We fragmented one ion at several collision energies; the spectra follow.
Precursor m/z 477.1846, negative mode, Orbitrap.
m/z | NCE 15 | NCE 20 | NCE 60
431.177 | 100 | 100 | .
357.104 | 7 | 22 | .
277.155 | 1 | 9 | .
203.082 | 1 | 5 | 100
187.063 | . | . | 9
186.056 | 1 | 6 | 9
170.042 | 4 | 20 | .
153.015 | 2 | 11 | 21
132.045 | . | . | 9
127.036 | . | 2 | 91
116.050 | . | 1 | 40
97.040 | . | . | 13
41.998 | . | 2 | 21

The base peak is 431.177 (C23H25F2N2O4-) when the collision energy is low and 203.082 (C11H11N2O2-) when it is high.
- Selected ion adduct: [M+HCOO]-
- What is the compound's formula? C23H26F2N2O4
- So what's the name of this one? dapt
- Structure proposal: CC(NC(=O)Cc1cc(F)cc(F)c1)C(=O)NC(C(=O)OC(C)(C)C)c1ccccc1
